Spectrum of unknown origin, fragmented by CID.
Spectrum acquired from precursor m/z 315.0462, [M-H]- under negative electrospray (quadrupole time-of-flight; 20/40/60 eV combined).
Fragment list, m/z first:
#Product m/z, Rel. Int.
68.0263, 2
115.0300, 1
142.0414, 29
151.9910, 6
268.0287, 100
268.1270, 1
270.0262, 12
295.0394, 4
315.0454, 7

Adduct [M-H]- -> M = 315.0462 + 1.0073 = 316.0535 Da
Mass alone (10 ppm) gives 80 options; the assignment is C15H10ClFN4O, error +2.4 ppm, RDBE 12.
Diagnostic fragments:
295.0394 C15H8ClN4O-, loss of hydrogen fluoride (FH)
151.9910 C7H3ClNO-, loss of C8H6FN3
142.0414 C8H4N3-, loss of C7H5ClFNO
Fragment-to-structure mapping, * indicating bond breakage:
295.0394 *c1cc(Cl)ccc1NC(=O)c1ccc(-n2cncn2)cc1
151.9910 *C(=O)Nc1ccc(Cl)cc1*
142.0414 *c1ccc(-n2cncn2)cc1
The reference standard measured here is N-(4-chloro-2-fluorophenyl)-4-(1H-1,2,4-triazol-1-yl)benzamide, C15H10ClFN4O, O=C(Nc1ccc(Cl)cc1F)c1ccc(-n2cncn2)cc1.
